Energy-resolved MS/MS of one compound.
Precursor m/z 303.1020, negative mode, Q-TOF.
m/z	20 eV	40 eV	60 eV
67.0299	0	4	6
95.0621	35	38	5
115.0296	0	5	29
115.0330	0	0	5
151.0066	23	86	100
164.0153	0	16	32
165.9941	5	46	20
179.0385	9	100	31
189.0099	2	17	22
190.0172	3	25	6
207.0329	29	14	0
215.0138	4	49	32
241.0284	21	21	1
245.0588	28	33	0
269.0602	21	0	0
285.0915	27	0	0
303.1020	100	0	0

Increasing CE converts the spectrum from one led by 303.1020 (C15H16ClN4O-) to one led by 151.0066 (C7H4ClN2-).
Adduct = [M-H]-
Fragments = 285.0915 C15H14ClN4-; 269.0602 C14H10ClN4-; 245.0588 C12H10ClN4-; 241.0284 C12H6ClN4-; 215.0138 C10H4ClN4-; 207.0329 C10H8ClN2O-; 190.0172 C9H5ClN3-; 179.0385 C9H8ClN2-
Formula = C15H17ClN4O
Smiles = CCn1cc(C(=O)Nc2cc(Cl)ccc2NC2CC2)cn1
